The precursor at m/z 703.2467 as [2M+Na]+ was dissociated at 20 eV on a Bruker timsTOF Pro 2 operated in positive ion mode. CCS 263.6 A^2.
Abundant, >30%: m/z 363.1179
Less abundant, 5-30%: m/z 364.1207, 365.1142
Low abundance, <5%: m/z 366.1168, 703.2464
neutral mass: 340.1279
formula: C16H24N2O2S2
rdbe: 6
